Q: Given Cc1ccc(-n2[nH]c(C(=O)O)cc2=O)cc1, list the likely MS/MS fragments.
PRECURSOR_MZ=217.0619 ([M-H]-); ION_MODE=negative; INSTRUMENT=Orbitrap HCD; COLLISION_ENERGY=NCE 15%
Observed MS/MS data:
HIGH (over 30%) at m/z 173.071 [C10H9N2O-] 40.019.
MID (5 to 30%) at m/z 217.061 [C11H9N2O3-] 131.061 [C8H7N2-] 130.066 65.998 [C3NO-].
